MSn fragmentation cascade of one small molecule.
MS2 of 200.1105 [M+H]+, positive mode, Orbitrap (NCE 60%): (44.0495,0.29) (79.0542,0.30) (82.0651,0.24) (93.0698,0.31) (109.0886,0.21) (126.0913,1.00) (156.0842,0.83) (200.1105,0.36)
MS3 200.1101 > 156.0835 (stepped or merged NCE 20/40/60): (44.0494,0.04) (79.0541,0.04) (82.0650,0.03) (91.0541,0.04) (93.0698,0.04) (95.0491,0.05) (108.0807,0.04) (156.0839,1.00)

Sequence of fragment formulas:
C10H18NOS+ -(C2H4O)-> C8H14NS+
- Identify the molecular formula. C10H17NOS
- Predicted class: Organoheterocyclic compounds / Azaspirodecane derivatives
- Best-matching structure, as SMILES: CC1OC2(CS1)CN1CCC2CC1
- Molecule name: Cevimeline
